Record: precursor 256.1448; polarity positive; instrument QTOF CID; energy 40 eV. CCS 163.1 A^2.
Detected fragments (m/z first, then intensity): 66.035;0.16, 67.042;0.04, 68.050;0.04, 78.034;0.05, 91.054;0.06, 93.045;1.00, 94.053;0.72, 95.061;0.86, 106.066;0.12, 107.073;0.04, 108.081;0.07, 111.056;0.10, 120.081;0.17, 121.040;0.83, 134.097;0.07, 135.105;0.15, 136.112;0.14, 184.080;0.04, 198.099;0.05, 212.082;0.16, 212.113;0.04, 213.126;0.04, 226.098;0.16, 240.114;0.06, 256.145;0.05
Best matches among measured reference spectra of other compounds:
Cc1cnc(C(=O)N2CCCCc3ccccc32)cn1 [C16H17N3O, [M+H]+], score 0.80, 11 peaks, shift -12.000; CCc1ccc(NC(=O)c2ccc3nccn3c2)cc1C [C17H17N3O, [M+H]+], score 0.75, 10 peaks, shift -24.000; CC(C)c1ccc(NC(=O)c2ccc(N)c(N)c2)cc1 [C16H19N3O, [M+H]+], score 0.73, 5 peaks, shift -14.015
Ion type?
[M+H]+
What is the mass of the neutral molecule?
255.1372
Possible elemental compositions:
C7H19ClFN7 (+0.3 ppm), C15H17N3O (+1.4 ppm), C7H21N5O3S (+4.0 ppm), C8H14FN9 (+7.5 ppm); 10 CHNOPSFCl formulas within 10 ppm
Which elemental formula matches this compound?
C15H17N3O
Annotate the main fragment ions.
121.040 C6H5N2O+, 95.061 C5H7N2+, 93.045 C5H5N2+
Identify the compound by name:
N-(3-ethyl-4-methylphenyl)-3-methylpyridazine-4-carboxamide
Give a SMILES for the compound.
CCc1cc(NC(=O)c2ccnnc2C)ccc1C
